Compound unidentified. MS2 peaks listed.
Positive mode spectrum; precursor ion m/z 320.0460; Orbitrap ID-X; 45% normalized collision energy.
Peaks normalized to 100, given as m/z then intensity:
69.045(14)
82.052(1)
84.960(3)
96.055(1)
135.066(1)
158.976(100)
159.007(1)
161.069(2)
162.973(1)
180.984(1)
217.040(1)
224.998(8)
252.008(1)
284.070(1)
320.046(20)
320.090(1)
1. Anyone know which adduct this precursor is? [M+H]+
2. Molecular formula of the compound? C14H11Cl2N5
3. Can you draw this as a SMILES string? Clc1ccc(CNc2cc(-n3ccnc3)ncn2)c(Cl)c1
4. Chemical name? N-[(2,4-dichlorophenyl)methyl]-6-(1H-imidazol-1-yl)pyrimidin-4-amine
